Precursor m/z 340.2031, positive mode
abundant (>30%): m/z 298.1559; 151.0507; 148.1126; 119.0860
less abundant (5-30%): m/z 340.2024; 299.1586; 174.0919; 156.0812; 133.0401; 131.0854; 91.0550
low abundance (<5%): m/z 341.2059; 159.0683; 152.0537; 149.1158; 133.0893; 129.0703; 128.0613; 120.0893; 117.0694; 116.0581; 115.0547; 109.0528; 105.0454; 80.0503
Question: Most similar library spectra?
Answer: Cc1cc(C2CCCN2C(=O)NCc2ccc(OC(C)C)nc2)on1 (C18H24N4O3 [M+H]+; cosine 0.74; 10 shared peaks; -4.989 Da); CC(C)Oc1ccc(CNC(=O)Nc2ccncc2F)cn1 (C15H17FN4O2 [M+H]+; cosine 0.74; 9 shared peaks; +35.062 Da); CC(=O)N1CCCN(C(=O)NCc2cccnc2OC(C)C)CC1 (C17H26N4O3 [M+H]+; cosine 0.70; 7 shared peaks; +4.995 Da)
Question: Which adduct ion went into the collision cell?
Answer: [M+H]+
Question: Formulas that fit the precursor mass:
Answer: C11H27FN7O2P (+3.1 ppm), C20H25N3O2 (+3.4 ppm), C17H29ClF3N (+5.2 ppm), C14H30FN3O3S (-9.9 ppm); 28 CHNOPSFCl formulas within 10 ppm
Question: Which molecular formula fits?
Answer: C20H25N3O2
Question: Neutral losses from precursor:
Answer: C3H6 (propene) to 298.1559
Question: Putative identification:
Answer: 6-methyl-N-{[2-(propan-2-yloxy)pyridin-4-yl]methyl}-1,2,3,4-tetrahydroisoquinoline-2-carboxamide
Question: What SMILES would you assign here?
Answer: Cc1ccc2c(c1)CCN(C(=O)NCc1ccnc(OC(C)C)c1)C2
Question: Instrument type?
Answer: Bruker timsTOF Pro 2
Question: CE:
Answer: stepped 20/40/60 eV
Question: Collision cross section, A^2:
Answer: 186.2
